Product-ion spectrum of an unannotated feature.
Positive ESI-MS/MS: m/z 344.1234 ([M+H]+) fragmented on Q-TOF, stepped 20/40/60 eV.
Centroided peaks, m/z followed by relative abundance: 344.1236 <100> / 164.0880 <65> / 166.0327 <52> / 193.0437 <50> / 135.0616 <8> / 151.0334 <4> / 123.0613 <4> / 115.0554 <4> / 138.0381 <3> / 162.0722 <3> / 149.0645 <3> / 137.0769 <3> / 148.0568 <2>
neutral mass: 343.1155
precursor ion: C18H19FN3OS+
fragments: 193.0437 C9H9N2OS+; 164.0880 C10H11FN+; 135.0616 C9H8F+
formula: C18H18FN3OS
rdbe: 11
groups: tertiary amine; benzene ring; thiophene; pyrimidine; aryl fluoride
smiles: Cc1sc2nc(CN3CCc4ccc(F)cc4C3)[nH]c(=O)c2c1C
